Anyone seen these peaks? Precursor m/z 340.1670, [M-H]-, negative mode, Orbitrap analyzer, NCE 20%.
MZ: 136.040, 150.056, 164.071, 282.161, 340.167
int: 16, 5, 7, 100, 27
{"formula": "C19H23N3O3", "fragments": "282.161 C17H20N3O-; 164.071 C9H10NO2-; 150.056 C8H8NO2-", "smiles": "N(CCCNC(=O)c1ccc(C)nc1)C(=O)COc1cccc(C)c1"}
